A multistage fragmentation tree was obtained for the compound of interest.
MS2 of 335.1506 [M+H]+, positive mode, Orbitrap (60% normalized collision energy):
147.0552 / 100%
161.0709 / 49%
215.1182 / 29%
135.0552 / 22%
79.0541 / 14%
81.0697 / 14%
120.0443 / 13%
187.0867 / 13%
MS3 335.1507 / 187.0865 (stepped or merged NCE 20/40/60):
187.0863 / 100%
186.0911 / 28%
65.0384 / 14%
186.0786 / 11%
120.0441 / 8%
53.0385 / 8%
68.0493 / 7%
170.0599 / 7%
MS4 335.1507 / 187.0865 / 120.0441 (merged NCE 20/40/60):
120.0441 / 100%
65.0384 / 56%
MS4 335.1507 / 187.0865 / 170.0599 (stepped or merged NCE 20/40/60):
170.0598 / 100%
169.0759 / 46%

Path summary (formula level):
C19H19N4O2+, minus C8H8N2O gives C11H11N2O+, minus C4H5N gives C7H6NO+
C19H19N4O2+, minus C8H8N2O gives C11H11N2O+, minus H3N gives C11H8NO+
Identify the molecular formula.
C19H18N4O2
Elucidated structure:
N#Cc1ccnc(OCC2CCN(c3nc4ccccc4o3)CC2)c1
Identify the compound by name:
2-{[1-(1,3-benzoxazol-2-yl)piperidin-4-yl]methoxy}pyridine-4-carbonitrile
